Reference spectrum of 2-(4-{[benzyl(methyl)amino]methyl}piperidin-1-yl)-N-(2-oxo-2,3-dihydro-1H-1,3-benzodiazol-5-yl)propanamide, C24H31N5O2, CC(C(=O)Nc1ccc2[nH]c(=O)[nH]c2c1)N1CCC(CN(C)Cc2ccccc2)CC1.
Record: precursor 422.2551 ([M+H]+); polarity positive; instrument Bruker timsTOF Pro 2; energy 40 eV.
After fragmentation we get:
98.0973 15 C6H12N+
124.1130 7 C8H14N+
161.0725 2
176.0830 5 C9H10N3O+
204.0780 8 C10H10N3O2+
301.1666 100 C16H21N4O2+
Collision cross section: 206.7
